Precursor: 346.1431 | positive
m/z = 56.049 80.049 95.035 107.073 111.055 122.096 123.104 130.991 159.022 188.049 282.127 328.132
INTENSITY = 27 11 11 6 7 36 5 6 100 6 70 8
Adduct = [M+H]+
Formula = C14H23N3O5S
Precursor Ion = C14H24N3O5S+
Fragments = 282.127 C13H20N3O2S+, 159.022 C5H7N2O2S+, 122.096 C8H12N+, 80.049 C5H6N+, 56.049 C3H6N+
Smiles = C(C)n1cc(S(=O)(=O)N2CCC(O)(C(C)(C)C(=O)O)CC2)cn1
Instrument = Orbitrap ID-X, MSn scans merged into one pseudo-MS2
Collision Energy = merged NCE 15/20/40/60
